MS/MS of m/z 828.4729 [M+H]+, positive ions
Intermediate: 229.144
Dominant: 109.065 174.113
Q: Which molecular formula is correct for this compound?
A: C42H69NO15
Q: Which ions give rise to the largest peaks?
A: 229.144 C12H21O4+; 174.113 C8H16NO3+; 109.065 C7H9O+
Q: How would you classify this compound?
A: Carbohydrates and carbohydrate conjugates
Q: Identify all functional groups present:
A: ester; lactone; aldehyde; alcohol; methoxy; tertiary amine
Q: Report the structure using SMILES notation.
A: COC1C(OC(C)=O)CC(=O)OC(C)CC=CC=CC(O)C(C)CC(CC=O)C1OC1OC(C)C(OC2CC(C)(O)C(OC(=O)CC(C)C)C(C)O2)C(N(C)C)C1O
Q: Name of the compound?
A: josamycin
Q: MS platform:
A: Orbitrap ID-X
Q: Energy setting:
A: NCE 20
